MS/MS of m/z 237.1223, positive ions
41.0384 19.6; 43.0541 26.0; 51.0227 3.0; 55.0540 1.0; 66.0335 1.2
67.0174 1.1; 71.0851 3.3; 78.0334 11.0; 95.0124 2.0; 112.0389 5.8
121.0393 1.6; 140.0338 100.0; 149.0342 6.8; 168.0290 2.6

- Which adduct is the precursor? [M+H]+
- Provide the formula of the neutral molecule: C12H16N2O3
- Give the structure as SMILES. CC(C)(C)CNC(=O)c1ccc(C(=O)O)cn1
- Instrument: Orbitrap ID-X
- Energy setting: NCE 60
